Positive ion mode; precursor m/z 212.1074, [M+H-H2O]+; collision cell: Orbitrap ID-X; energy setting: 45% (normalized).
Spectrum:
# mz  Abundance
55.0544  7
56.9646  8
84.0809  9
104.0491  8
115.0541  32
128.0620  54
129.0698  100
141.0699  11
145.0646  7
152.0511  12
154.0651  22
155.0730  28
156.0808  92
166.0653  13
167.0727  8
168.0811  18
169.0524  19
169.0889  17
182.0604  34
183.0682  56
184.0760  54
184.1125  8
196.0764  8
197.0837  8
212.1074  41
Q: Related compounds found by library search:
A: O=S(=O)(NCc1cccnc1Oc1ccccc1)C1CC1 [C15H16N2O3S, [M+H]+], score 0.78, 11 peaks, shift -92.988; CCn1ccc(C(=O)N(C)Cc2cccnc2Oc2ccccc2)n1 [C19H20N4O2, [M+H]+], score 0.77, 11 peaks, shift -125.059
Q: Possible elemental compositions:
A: C7H15N7S (-1.2 ppm), C5H17FN5O2P (+1.3 ppm), C14H15NO2 (+1.8 ppm), C9H18F3NS (-2.3 ppm), C11H16FNO3 (-3.2 ppm); 6 CHNOPSFCl formulas within 5 ppm
Q: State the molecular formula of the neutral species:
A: C14H15NO2
Q: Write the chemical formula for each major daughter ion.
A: 184.0760 C12H10NO+, 183.0682 C12H9NO+, 156.0808 C11H10N+
Q: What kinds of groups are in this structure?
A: carboxylic acid, benzene ring
Q: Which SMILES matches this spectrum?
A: CCn1cc(-c2ccccc2)c(C(=O)O)c1C
